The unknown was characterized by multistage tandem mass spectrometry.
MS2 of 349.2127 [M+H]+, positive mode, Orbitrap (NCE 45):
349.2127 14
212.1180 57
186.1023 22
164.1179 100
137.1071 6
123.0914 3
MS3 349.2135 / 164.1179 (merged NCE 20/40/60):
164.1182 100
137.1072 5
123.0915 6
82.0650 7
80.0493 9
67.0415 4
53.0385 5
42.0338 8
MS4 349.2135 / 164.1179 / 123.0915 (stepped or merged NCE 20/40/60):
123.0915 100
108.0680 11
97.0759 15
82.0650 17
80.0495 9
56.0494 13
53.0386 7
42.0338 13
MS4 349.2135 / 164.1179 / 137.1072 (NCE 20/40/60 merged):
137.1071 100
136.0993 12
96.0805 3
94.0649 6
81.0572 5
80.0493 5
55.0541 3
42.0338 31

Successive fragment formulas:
C20H25N6+, minus C11H11N3 gives C9H14N3+, minus C2H3N gives C7H11N2+
C20H25N6+, minus C11H11N3 gives C9H14N3+, minus CHN gives C8H13N2+
Q: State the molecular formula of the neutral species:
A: C20H24N6
Q: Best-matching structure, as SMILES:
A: Cc1nc(C)c(C)c(N2CCN(c3nc4ccccc4nc3C)CC2)n1
